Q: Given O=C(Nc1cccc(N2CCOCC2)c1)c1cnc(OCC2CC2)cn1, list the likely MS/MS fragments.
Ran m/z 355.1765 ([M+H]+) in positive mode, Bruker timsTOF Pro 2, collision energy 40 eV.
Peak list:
#ProductMz	RA %	ion
95.024	56	C4H3N2O+
123.019	100	C5H3N2O2+
135.092	7	C8H11N2+
177.066	29	C9H9N2O2+
179.118	53	C10H15N2O+
283.119	11	C15H15N4O2+
301.130	17	C15H17N4O3+
Ion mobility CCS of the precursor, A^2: 200.1
